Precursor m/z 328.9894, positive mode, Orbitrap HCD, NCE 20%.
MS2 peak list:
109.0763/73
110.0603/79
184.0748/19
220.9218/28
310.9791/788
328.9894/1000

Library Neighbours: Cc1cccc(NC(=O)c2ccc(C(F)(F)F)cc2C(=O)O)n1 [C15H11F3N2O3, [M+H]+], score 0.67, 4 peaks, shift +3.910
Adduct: [M+H]+
Formula: C10H9IN4O
Fragments: 310.9791 C10H8IN4+, 109.0763 C6H9N2+
Neutral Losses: H2O (water) to 310.9791
Smiles: c1ccc(CNC(=O)c2[nH]ncc2I)nc1
Name: 4-iodo-N-(2-pyridinylmethyl)-1H-pyrazole-3-carboxamide
